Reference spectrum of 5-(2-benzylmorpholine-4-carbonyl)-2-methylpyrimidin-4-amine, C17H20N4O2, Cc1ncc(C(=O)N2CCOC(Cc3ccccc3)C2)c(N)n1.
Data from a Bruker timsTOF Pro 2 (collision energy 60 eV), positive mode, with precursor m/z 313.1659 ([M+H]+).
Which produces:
68.014	85	C3H2NO+
91.055	67	C7H7+
95.025	100
97.040	17
115.055	11	C9H7+
117.070	10	C9H9+
136.051	21	C6H6N3O+
138.067	12	C6H8N3O+
